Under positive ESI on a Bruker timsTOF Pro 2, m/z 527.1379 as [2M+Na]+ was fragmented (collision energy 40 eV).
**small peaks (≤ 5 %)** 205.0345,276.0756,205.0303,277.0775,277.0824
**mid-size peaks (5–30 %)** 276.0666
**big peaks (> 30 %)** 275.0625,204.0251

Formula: C11H12N2O5
